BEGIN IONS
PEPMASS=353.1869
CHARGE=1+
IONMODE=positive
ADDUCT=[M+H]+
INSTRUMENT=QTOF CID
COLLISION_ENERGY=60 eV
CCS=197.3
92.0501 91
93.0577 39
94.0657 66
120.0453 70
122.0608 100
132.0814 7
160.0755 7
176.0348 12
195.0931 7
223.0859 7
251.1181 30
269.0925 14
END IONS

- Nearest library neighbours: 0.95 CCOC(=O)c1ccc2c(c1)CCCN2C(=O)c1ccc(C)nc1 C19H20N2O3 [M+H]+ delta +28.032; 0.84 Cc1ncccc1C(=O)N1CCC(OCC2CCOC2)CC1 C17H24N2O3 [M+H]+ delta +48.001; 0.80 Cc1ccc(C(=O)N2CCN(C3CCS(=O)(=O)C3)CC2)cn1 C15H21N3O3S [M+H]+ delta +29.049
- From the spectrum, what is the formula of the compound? C21H24N2O3
- Functional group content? ester, amide, benzene ring, pyridine
- Please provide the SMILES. Cc1ccc(C(=O)N2CCCc3cc(C(=O)OC(C)(C)C)ccc32)cn1
- Compound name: tert-butyl 1-(6-methylpyridine-3-carbonyl)-1,2,3,4-tetrahydroquinoline-6-carboxylate
